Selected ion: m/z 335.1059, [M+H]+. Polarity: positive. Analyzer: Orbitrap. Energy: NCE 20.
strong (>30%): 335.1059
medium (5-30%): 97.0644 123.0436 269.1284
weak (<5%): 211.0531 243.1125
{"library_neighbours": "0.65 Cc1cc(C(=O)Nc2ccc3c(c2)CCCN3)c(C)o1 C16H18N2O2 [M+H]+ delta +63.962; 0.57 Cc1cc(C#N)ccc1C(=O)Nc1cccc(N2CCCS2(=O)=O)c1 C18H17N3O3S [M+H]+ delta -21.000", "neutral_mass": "334.0987", "formula": "C16H18N2O4S", "fragments": "269.1284 C16H17N2O2+; 243.1125 C14H15N2O2+; 123.0436 C7H7O2+; 97.0644 C6H9O+", "rdbe": "9", "groups": "amide, aniline nitrogen, sulfonamide, benzene ring, furan", "smiles": "Cc1cc(C(=O)Nc2ccc(N3CCCS3(=O)=O)cc2)c(C)o1"}
